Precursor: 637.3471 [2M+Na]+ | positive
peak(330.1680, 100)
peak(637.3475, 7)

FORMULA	C17H25NO4
FRAGMENTS	330.1680 C17H25NNaO4+
INSTRUMENT	Bruker timsTOF Pro 2
COLLISION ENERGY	20 eV
CCS	255.9
